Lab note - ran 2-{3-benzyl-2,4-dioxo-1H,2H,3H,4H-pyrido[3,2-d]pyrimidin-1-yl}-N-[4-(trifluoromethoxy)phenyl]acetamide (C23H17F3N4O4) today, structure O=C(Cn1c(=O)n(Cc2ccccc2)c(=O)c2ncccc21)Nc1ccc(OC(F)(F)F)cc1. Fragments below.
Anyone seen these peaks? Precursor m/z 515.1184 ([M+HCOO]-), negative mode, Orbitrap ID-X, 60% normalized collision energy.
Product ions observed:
strong (>30%): 201.017 [C9H4F3O2-] 252.077 [C14H10N3O2-]
medium (5-30%): 84.990 [CF3O-] 119.024 133.040 176.032 255.077 292.072 [C16H10N3O3-]
